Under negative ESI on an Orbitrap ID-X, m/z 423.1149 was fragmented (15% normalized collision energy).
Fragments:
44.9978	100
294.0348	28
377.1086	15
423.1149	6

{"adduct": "[M+HCOO]-", "formula": "C17H16F6N2O", "precursor_ion": "C18H17F6N2O3-", "fragments": "377.1086 C17H15F6N2O-", "smiles": "OC(c1cc(C(F)(F)F)nc2c(C(F)(F)F)cccc12)C1CCCCN1", "name": "mefloquine"}
